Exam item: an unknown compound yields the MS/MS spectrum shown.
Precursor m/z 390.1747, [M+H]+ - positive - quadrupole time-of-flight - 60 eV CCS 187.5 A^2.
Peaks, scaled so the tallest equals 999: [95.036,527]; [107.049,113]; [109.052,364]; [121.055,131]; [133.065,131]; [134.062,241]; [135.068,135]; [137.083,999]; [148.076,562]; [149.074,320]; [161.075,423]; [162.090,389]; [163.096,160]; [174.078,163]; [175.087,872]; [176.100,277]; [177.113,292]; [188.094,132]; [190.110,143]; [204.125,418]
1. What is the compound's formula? C19H21F2N5O2
2. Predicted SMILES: c1(N2CCOC(c3cccc(OC(F)F)c3)C2)cc(CCC)nc2ncnn12
